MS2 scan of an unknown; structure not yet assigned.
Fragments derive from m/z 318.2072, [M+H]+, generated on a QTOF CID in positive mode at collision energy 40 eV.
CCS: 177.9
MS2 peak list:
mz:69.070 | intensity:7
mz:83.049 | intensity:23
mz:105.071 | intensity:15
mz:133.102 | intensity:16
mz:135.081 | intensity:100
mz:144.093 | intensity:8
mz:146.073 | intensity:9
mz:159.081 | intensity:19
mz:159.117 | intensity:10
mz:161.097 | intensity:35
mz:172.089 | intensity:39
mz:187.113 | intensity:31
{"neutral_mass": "317.1991", "precursor_ion": "C19H28NO3+", "fragments": "172.089 C12H12O+, 161.097 C11H13O+, 135.081 C9H11O+", "formula": "C19H27NO3", "rdbe": "7", "groups": "amide, benzene ring", "smiles": "C1CCCC1C(=O)NCc1ccc(C)cc1OCC1CCOC1", "name": "N-({4-methyl-2-[(oxolan-3-yl)methoxy]phenyl}methyl)cyclopentanecarboxamide"}
